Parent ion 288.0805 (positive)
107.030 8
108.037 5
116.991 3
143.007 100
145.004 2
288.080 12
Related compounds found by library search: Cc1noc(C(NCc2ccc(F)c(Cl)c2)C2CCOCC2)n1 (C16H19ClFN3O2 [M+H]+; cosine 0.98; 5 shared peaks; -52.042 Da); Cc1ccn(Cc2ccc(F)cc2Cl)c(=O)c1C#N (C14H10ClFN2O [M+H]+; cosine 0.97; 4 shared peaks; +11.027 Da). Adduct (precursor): [M+H]+. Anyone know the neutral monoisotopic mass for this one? 287.0724. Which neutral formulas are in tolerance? C14H10F5N (-0.4 ppm), C13H15ClFNO3 (+2.7 ppm), C8H16Cl2FN5O (+5.7 ppm), C7H18N3O5PS (+9.6 ppm); 42 CHNOPSFCl formulas within 10 ppm. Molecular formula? C13H15ClFNO3. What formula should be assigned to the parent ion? C13H16ClFNO3+. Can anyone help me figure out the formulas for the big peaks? 143.007 C7H5ClF+; 108.037 C7H5F+; 107.030 C7H4F+. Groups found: ester, methoxy, tertiary amine, benzene ring, morpholine, aryl fluoride, aryl chloride. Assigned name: methyl 4-[(4-chloro-2-fluorophenyl)methyl]morpholine-2-carboxylate. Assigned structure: COC(=O)C1CN(Cc2ccc(Cl)cc2F)CCO1. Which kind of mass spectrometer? Bruker timsTOF Pro 2. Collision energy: 20/40/60 eV combined. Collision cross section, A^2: 163.4.
